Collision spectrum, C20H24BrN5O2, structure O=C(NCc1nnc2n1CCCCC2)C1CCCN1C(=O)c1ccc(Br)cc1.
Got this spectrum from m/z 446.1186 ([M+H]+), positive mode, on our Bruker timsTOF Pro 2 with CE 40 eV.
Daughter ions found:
150.1037 (133, C8H12N3+), 167.1303 (210, C8H15N4+), 182.9447 (999, C7H4BrO+), 247.1558 (57, C13H19N4O+), 252.0023 (460, C11H11BrNO+), 446.1179 (40, C20H25BrN5O2+)
CCS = 201.7
